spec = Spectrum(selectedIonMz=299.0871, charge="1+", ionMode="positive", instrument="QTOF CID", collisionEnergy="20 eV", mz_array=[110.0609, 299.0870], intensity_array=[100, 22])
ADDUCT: [M+H]+
FORMULA: C13H15FN2O3S
PRECURSOR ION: C13H16FN2O3S+
SMILES: Cc1cc(S(=O)(=O)NCc2nc(C)c(C)o2)ccc1F
